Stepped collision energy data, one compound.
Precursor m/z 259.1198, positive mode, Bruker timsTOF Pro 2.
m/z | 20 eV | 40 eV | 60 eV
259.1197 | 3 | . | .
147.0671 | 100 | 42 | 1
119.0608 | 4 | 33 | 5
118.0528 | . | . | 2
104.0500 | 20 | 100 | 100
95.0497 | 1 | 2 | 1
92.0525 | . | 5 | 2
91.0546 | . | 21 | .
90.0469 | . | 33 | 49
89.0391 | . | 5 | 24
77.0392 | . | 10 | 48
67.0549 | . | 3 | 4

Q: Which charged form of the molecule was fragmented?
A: [M+H]+
Q: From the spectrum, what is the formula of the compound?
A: C13H14N4O2
Q: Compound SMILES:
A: O=C(O)C1(n2nnc(-c3ccccc3)n2)CCCC1
